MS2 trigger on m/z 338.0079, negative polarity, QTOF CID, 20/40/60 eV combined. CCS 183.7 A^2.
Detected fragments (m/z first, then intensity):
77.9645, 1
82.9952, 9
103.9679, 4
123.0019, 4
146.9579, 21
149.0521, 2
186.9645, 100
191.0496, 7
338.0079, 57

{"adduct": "[M-H]-", "formula": "C13H10FN3O3S2", "groups": "aniline nitrogen, sulfonamide, benzene ring, thiophene, aryl fluoride", "smiles": "O=S(=O)(Nc1nnc(-c2cc(F)ccc2C)o1)c1ccsc1"}
